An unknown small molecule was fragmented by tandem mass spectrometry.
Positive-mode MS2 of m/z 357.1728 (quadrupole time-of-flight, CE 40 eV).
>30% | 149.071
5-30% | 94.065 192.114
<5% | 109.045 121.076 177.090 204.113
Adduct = [M+H]+
Formula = C19H21FN4O2
Groups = amide; lactam; aniline nitrogen; benzene ring; pyridine; aryl fluoride
Smiles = CN(C)c1ccc(C(=O)NC2CCN(Cc3ccc(F)cc3)C2=O)cn1
